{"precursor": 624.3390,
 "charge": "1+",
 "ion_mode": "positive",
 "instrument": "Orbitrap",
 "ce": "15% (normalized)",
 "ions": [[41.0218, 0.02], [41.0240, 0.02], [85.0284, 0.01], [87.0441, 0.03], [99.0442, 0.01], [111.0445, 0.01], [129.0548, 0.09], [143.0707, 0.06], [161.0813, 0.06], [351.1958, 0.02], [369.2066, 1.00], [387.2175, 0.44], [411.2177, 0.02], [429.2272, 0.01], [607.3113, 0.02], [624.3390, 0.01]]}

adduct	[M+NH4]+
formula	C32H46O11
class	Lipids and lipid-like molecules > Steroids and steroid derivatives > Steroidal glycosides
smiles	COC1C(O)C(C)OC(OC2C=C3C(OC(C)=O)CC4(O)C(CCC5(C)C(C6=CC(=O)OC6)CCC54O)C3(C)CC2)C1O
